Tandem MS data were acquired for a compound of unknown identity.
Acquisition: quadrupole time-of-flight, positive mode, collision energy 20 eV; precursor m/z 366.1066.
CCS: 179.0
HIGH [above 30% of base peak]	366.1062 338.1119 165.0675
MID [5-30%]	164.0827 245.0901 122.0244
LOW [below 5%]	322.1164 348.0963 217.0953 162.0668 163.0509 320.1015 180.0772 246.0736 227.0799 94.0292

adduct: [M+H]+
formula: C17H14F3N3O3
name: 4-(3-hydroxypyridine-2-carbonyl)-3-[4-(trifluoromethyl)phenyl]piperazin-2-one
smiles: O=C1NCCN(C(=O)c2ncccc2O)C1c1ccc(C(F)(F)F)cc1
